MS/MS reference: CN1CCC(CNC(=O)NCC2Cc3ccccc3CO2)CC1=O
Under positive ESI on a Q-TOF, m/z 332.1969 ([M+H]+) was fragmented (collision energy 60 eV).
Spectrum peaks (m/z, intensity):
Intense [over 30%] at m/z 129.071 [C10H9+] 126.092 [C7H12NO+] 117.070 [C9H9+] 115.054 [C9H7+] 105.070 [C8H9+] 82.065 [C5H8N+].
Moderate [5 to 30%] at m/z 146.096 [C10H12N+] 131.073 [C9H9N+] 128.062 [C10H8+] 127.054 [C10H7+] 119.086 [C9H11+] 112.075 [C6H10NO+] 103.055 [C8H7+] 91.054 [C7H7+] 84.081 [C5H10N+].
Ion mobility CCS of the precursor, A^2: 179.1
